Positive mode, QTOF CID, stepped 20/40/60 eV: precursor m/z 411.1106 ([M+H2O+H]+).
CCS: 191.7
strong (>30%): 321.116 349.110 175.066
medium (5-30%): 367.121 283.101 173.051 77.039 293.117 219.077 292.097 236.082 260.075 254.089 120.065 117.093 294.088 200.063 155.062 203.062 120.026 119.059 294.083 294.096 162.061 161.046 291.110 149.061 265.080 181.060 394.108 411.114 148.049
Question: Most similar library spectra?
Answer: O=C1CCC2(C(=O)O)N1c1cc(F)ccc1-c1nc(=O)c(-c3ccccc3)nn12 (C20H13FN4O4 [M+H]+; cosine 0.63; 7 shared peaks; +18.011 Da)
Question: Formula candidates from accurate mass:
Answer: C14H21ClN4O5S (+1.6 ppm), C20H13FN4O4 (+1.7 ppm), C13H25ClO9S (+5.0 ppm), C15H25ClF3O2PS (-6.6 ppm), C12H20F3N2O7P (-8.3 ppm); 187 CHNOPSFCl formulas within 10 ppm
Question: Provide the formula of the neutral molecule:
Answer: C20H13FN4O4
Question: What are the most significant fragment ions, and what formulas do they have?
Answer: 367.121 C19H16FN4O3+, 349.110 C19H14FN4O2+, 321.116 C18H14FN4O+
Question: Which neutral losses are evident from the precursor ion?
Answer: CO2 (carbon dioxide) to 367.121
Question: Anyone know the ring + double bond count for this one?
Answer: 16
Question: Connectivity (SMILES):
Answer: O=C1CCC2(C(=O)O)N1c1ccc(F)cc1-c1nc(=O)c(-c3ccccc3)nn12
